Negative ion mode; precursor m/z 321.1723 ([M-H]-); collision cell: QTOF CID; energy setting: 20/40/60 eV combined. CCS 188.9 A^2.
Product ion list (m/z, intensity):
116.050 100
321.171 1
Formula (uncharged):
C19H22N4O
Please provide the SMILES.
CC(C1CC1)n1cc(NC(=O)N2C3CCC2c2ccccc23)cn1
